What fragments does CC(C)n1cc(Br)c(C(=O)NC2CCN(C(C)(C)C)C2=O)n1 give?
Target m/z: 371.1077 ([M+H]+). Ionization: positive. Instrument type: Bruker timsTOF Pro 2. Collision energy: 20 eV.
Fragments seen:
315.046	100
371.109	80
297.036	47
353.098	19
214.982	11
269.040	5
84.045	3
CCS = 185.3
